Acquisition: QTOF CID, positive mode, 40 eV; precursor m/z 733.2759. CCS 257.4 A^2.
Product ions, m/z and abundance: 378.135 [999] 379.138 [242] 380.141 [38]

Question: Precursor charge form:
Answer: [2M+Na]+
Question: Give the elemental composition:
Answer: C18H18FN5O2
Question: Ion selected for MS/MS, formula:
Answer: C36H36F2N10NaO4+
